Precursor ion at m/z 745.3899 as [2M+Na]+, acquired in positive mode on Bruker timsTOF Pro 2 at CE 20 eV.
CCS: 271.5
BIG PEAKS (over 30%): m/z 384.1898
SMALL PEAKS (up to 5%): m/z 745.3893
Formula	C19H27N3O4
Precursor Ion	C38H54N6NaO8+
